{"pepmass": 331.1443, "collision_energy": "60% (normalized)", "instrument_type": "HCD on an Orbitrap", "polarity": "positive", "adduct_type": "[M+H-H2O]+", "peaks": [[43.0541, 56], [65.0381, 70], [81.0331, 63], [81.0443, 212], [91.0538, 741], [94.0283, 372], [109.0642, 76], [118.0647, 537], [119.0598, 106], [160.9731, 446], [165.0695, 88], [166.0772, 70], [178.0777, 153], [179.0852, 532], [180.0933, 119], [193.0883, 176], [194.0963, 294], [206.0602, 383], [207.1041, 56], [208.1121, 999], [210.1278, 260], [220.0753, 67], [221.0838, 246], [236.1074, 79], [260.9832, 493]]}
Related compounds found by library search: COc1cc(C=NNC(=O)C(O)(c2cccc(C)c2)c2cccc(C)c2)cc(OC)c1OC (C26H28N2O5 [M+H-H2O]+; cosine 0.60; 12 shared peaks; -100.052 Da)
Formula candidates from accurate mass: C14H25F4O3P (-0.4 ppm), C21H20N2O3 (+0.6 ppm), C15H26Cl2N4O (-2.2 ppm), C15H21N6O2P (+3.5 ppm); 33 CHNOPSFCl formulas within 5 ppm
Suggest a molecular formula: C21H20N2O3
For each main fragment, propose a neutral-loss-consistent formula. 208.1121 C15H14N+, 118.0647 C8H8N+, 91.0538 C7H7+
Structure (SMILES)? Cc1ccc(C(O)(C(=O)NN=Cc2ccco2)c2ccc(C)cc2)cc1
